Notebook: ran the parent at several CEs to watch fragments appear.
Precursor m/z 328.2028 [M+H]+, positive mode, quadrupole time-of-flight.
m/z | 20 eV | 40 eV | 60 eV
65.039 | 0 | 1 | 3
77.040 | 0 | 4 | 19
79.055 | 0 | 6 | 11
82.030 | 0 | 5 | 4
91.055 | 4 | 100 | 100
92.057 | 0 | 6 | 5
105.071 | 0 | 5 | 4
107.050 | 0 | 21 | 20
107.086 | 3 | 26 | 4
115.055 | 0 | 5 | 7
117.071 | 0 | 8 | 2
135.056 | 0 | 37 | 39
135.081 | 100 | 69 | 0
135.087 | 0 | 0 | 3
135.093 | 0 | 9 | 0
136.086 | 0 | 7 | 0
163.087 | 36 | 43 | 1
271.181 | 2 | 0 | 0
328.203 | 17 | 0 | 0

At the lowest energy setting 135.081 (C9H11O+) is the base peak; at the highest, 91.055 (C7H7+) is.
fragments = 163.087 C9H11N2O+, 135.081 C9H11O+, 135.056 C7H7N2O+, 107.086 C8H11+, 107.050 C7H7O+, 91.055 C7H7+, 79.055 C6H7+, 77.040 C6H5+
formula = C19H25N3O2
smiles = CCOc1ccccc1CN(C)C(=O)c1cn(C)nc1C1CCC1
